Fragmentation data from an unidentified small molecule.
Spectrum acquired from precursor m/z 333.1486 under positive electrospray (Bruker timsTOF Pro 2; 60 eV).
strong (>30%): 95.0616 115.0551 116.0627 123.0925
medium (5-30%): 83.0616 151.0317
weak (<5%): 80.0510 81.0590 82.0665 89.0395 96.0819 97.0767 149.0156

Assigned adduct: [M+H]+. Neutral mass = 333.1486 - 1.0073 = 332.1413 Da.
Accurate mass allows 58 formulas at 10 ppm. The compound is C17H21ClN4O (+2.8 ppm, 9 rings plus double bonds).
Interpreting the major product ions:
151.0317 C9H8Cl+, loss of C8H14N4O
123.0925 C7H11N2+, loss of C10H11ClN2O
116.0627 C9H8+, loss of C8H14ClN4O
115.0551 C9H7+, loss of C8H15ClN4O
97.0767 C5H9N2+, loss of C12H13ClN2O
95.0616 C5H7N2+, loss of C12H15ClN2O
83.0616 C4H7N2+, loss of C13H15ClN2O
Fragment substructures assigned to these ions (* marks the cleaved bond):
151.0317 *C1CCc2c(Cl)cccc21
123.0925 *C(C)Cc1cc(C)[nH]n1
116.0627 *c1cccc2c1CCC2*
115.0551 *c1cccc2c1CCC2*
So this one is 1-(4-chloro-2,3-dihydro-1H-inden-1-yl)-3-[1-(5-methyl-1H-pyrazol-3-yl)propan-2-yl]urea, C17H21ClN4O, with SMILES Cc1cc(CC(C)NC(=O)NC2CCc3c(Cl)cccc32)n[nH]1.
